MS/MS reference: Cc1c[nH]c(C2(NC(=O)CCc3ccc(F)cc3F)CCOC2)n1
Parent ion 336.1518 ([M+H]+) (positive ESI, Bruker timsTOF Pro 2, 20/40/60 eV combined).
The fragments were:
336.1538 | 0.82 = C17H20F2N3O2+; 186.0734 | 0.04 = C9H10F2NO+; 168.1137 | 0.04; 151.0871 | 1.00 = C8H11N2O+; 141.0516 | 0.05 = C8H7F2+; 127.0359 | 0.09 = C7H5F2+; 123.0922 | 0.34; 123.0560 | 0.19; 122.0844 | 0.06 = C7H10N2+; 121.0764 | 0.08 = C7H9N2+; 109.0766 | 0.08 = C6H9N2+; 95.0608 | 0.08 = C5H7N2+
